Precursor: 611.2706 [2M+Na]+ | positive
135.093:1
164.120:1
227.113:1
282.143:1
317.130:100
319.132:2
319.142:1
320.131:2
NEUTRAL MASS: 294.1402
FORMULA: C15H22N2O2S
GROUPS: alcohol, urea, thioether, benzene ring
SMILES: CC1(CNC(=O)NC(CO)c2ccccc2)CCCS1
INSTRUMENT: Bruker timsTOF Pro 2
COLLISION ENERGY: 60 eV
CCS: 249.3
